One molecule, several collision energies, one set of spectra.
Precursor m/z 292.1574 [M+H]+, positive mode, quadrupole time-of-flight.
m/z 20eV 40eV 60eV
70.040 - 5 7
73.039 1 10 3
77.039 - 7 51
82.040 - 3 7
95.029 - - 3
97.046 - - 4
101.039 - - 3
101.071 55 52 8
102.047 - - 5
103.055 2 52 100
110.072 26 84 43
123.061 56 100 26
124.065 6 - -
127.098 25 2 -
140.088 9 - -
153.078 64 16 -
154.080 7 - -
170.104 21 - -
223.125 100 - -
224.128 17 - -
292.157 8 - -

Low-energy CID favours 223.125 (C12H16FN2O+), whereas high-energy CID favours 103.055 (C8H7+).
FRAGMENTS	223.125 C12H16FN2O+, 170.104 C6H12N5O+, 153.078 C6H9N4O+, 127.098 C5H11N4+, 123.061 C8H8F+, 110.072 C5H8N3+, 103.055 C8H7+, 101.071 C4H9N2O+
FORMULA	C14H18FN5O
SMILES	c1ccc(C(C)NC(=O)NCCCn2cncn2)c(F)c1
